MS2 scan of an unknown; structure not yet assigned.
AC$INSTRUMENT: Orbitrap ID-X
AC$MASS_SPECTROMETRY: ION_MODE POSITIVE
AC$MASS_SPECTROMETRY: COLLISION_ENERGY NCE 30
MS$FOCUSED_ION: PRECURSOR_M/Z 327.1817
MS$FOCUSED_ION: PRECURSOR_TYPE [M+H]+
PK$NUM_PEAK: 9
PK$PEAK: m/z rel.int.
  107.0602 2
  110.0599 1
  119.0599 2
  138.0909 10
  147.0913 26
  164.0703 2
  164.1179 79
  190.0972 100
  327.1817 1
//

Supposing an [M+H]+ ion, M works out to 327.1817 - 1.0073 = 326.1744 Da.
Q: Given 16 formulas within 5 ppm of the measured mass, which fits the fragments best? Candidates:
C9H24FN8O2P +0.1 ppm, 50%
C18H22N4O2 +0.5 ppm, 100%
C15H23FN4O3 -3.1 ppm, 100%
C13H23ClN8 +3.1 ppm, 95%
Equal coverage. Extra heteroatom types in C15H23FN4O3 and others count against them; C18H22N4O2 stands (+0.5 ppm, RDBE 10).
Major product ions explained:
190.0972 C10H12N3O+, loss of C8H11NO
164.1179 C9H14N3+, loss of C9H9NO2
147.0913 C9H11N2+, loss of C9H12N2O2
138.0909 C8H12NO+, loss of C10H11N3O
Spectrum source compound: CCOc1cccc(NC(=O)NC2CCN(c3ccccn3)C2)c1, C18H22N4O2.
